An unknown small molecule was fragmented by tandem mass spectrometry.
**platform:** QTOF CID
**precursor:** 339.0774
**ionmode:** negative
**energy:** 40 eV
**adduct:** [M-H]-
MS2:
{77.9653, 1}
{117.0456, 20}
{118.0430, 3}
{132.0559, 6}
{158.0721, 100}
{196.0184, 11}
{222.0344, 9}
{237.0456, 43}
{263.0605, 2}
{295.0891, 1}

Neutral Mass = 340.0841
Precursor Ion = C13H15N4O5S-
Fragments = 237.0456 C9H9N4O2S-; 222.0344 C9H8N3O2S-; 196.0184 C7H6N3O2S-; 158.0721 C9H8N3-
Formula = C13H16N4O5S
Rdbe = 8
Groups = carboxylic acid; alcohol; sulfonamide; pyridine; pyrazole
Smiles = OC(=O)C(CCO)NS(=O)(=O)c1cnn(-c2ccccn2)c1C
